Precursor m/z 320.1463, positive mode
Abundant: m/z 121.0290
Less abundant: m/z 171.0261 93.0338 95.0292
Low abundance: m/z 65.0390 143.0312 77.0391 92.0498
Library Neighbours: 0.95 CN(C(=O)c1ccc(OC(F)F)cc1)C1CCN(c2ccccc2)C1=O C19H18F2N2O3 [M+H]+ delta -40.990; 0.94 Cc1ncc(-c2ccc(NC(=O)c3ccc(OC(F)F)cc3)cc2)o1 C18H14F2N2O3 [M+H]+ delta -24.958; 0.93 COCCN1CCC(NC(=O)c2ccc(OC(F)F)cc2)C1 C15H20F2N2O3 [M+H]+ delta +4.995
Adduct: [M+H]+
Neutral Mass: 319.1384
Formula: C18H19F2NO2
Precursor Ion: C18H20F2NO2+
Rdbe: 9
Smiles: CC(C)(C)c1ccccc1NC(=O)c1ccc(OC(F)F)cc1
Instrument: Bruker timsTOF Pro 2
Collision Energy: 60 eV
Ccs: 173.8
